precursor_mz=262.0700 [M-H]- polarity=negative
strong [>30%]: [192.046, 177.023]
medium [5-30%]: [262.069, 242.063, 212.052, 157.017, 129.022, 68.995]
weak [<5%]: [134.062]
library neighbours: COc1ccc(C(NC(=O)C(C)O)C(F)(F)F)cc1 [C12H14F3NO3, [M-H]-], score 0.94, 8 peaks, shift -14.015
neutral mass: 263.0769
formula: C11H12F3NO3
precursor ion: C11H11F3NO3-
smiles: COc1ccc(C(NC(=O)CO)C(F)(F)F)cc1
name: 2-hydroxy-N-[2,2,2-trifluoro-1-(4-methoxyphenyl)ethyl]acetamide
instrument: Bruker timsTOF Pro 2
collision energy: stepped 20/40/60 eV
